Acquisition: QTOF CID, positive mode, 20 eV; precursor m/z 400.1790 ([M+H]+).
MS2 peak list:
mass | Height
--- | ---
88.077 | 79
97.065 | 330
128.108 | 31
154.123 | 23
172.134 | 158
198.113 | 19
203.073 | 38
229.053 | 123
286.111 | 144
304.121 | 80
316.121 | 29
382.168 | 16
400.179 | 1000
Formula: C20H22FN5O3
Smiles: CC1CN(C(=O)Nc2ccn(-c3ccc(C#N)cc3F)n2)CC2(CCOC2C)O1
